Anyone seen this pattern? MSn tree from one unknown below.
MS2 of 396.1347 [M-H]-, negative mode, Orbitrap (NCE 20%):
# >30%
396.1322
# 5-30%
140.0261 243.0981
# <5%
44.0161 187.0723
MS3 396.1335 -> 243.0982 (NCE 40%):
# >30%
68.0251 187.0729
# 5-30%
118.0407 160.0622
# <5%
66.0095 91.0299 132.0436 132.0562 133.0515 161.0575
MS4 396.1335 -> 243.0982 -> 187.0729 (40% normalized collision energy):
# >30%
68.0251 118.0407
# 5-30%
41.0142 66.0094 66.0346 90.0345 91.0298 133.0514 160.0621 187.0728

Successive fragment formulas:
C19H19ClN7O- -(C8H8ClN)-> C11H11N6O- -(C3H4O)-> C8H7N6-
{"formula": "C19H20ClN7O", "smiles": "Cc1ccc(NC(=O)C2CCCN(c3ccc(-n4cncn4)nn3)C2)c(Cl)c1"}
